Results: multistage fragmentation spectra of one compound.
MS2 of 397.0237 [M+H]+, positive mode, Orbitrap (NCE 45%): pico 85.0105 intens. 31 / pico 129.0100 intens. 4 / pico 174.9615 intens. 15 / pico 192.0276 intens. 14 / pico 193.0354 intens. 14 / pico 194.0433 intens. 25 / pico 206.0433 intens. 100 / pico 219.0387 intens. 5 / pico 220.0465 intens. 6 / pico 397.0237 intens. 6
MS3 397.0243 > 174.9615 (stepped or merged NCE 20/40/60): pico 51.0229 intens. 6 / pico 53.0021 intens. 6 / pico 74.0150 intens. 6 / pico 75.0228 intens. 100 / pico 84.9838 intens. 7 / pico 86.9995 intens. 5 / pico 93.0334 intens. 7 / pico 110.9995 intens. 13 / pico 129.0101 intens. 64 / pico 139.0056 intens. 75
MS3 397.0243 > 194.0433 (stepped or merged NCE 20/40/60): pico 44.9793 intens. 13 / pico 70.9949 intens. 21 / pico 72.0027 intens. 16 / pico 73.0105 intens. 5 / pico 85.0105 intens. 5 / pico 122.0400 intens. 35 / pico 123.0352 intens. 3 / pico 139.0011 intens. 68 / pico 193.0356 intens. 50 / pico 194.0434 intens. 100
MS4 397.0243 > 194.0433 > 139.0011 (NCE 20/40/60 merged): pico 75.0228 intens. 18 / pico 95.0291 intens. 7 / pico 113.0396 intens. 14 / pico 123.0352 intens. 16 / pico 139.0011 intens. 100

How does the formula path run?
C17H15ClFN2O2S2+ -(C11H11FN2S)-> C6H4ClO2S+
C17H15ClFN2O2S2+ -(C7H6ClNO2S)-> C10H9FNS+ -(C3H5N)-> C7H4FS+
- Composition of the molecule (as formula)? C17H14ClFN2O2S2
- Deduced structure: O=S(=O)(NCCc1csc(-c2ccc(F)cc2)n1)c1cccc(Cl)c1
